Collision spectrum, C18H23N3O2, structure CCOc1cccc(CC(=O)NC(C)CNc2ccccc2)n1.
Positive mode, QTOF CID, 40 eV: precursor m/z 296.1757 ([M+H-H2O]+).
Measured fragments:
91.055 <32>, 92.050 <79>, 93.058 <89>, 94.066 <36>, 106.066 <162>, 115.056 <40>, 117.071 <35>, 118.066 <261>, 119.073 <217>, 132.082 <128>, 134.097 <999>, 296.175 <21>
